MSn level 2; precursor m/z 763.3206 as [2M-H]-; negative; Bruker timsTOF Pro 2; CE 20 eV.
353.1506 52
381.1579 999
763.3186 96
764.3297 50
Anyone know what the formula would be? C20H22N4O4
What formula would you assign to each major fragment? 353.1506 C20H21N2O4-
Annotation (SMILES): C#CCCC1(CCNC(=O)c2ccc(N3C(=O)CC(C)(C)C3=O)cc2O)N=N1
